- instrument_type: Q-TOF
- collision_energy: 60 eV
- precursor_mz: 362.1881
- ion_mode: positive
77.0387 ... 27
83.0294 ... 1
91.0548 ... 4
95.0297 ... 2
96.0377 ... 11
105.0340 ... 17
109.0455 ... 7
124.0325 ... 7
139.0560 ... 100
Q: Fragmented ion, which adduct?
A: [M+H]+
Q: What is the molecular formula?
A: C19H24FN3O3
Q: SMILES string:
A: CCc1noc(C)c1C(=O)N1CCN(Cc2ccc(OC)c(F)c2)CC1
Q: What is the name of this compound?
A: 1-(3-ethyl-5-methyl-1,2-oxazole-4-carbonyl)-4-[(3-fluoro-4-methoxyphenyl)methyl]piperazine
